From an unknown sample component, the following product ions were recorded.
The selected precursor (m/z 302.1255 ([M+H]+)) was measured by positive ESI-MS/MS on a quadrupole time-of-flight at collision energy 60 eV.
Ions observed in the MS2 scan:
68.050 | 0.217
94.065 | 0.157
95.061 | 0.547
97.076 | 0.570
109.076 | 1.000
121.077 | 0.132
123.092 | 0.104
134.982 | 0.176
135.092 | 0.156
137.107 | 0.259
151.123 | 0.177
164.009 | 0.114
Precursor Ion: C12H18F2N5S+
Formula: C12H17F2N5S
Smiles: Cn1cc(CNc2nnc(C(F)F)s2)c(C(C)(C)C)n1
